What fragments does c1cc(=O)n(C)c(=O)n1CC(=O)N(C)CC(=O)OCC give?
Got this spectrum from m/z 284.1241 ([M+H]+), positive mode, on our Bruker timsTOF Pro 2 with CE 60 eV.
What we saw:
67.042 = 4; 72.044 = 3; 80.050 = 5; 81.045 = 5; 82.029 = 100; 83.061 = 3; 84.044 = 2; 94.054 = 5; 95.058 = 4; 96.008 = 10; 96.069 = 3; 102.057 = 3; 108.069 = 3; 153.069 = 2
Collision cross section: 167.3
